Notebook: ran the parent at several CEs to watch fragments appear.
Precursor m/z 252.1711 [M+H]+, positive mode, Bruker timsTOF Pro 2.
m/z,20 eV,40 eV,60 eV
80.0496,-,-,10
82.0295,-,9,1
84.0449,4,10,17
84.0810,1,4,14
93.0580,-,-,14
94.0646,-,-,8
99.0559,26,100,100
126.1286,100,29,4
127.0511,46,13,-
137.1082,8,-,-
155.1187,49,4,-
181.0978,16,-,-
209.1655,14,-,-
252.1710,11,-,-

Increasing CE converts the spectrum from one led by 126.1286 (C8H16N+) to one led by 99.0559 (C4H7N2O+).
Question: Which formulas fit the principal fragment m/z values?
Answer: 209.1655 C12H21N2O+; 181.0978 C9H13N2O2+; 155.1187 C8H15N2O+; 127.0511 C5H7N2O2+; 126.1286 C8H16N+; 99.0559 C4H7N2O+; 93.0580 C6H7N+; 84.0810 C5H10N+
Question: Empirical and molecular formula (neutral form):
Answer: C13H21N3O2
Question: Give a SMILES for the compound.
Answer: NC(=O)NC1(C(=O)N(C2CCC2)C2CCC2)CC1
